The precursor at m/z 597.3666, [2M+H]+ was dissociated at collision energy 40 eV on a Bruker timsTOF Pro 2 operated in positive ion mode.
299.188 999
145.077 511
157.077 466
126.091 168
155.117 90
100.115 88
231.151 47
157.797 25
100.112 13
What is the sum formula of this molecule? C17H22N4O. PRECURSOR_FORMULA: C34H45N8O2+. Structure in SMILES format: c1(-n2cccn2)ccc(CNC(=O)N2CCC(CC)C2)cc1.
